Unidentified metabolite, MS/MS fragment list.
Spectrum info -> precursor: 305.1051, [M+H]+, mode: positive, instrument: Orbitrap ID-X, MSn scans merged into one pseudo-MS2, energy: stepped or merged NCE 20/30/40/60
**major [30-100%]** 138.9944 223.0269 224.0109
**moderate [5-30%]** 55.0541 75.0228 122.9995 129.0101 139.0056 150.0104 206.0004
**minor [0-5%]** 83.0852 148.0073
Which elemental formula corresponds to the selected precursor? C16H18ClN2O2+
Q: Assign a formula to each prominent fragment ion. 223.0269 C10H8ClN2O2+; 206.0004 C10H5ClNO2+; 150.0104 C8H5ClN+; 83.0852 C6H11+; 75.0228 C6H3+; 55.0541 C4H7+
What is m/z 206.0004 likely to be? C10H5ClNO2+
Based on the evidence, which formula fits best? C16H17ClN2O2
Structural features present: amide, benzene ring, aryl chloride
Structure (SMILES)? O=C(NC1CCCCC1)c1cc(-c2ccccc2Cl)on1
